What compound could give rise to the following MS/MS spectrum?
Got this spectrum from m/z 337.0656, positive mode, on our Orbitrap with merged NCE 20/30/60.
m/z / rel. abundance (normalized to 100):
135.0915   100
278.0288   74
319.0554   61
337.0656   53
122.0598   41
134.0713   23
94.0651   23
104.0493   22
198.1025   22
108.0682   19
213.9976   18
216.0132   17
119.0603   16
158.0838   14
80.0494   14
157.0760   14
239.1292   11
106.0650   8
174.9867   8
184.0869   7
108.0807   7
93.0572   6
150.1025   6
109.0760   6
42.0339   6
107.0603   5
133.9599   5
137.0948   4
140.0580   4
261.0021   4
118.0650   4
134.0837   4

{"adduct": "[M+H]+", "formula": "C14H17BrN4O", "rdbe": "8", "smiles": "Cc1nc(C)c(Br)c(N(C)CC(O)c2cccnc2)n1"}
